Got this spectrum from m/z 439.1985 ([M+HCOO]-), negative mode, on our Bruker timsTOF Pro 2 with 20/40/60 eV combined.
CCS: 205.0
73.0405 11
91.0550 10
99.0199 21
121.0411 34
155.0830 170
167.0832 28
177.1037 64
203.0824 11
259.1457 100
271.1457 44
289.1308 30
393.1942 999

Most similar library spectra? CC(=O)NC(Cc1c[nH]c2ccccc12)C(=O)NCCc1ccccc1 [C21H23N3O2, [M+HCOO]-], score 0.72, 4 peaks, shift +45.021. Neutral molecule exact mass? 394.2005. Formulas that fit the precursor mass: C22H26N4O3 (-0.5 ppm), C15H31F4N2O3P (-1.4 ppm), C25H30O2S (+9.2 ppm), C17H31F5O2S (+9.7 ppm); 74 CHNOPSFCl formulas within 10 ppm. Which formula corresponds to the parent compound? C22H26N4O3. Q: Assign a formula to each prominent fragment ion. 393.1942 C22H25N4O3-, 271.1457 C16H19N2O2-, 259.1457 C15H19N2O2-, 177.1037 C10H13N2O-, 155.0830 C7H11N2O2-. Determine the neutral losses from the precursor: CH2O2 (formic acid from the adduct) to 393.1942. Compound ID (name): N-(2-phenylethyl)-2-{[1-(pyridine-4-carbonyl)piperidin-3-yl]formamido}acetamide. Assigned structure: O=C(CNC(=O)C1CCCN(C(=O)c2ccncc2)C1)NCCc1ccccc1.
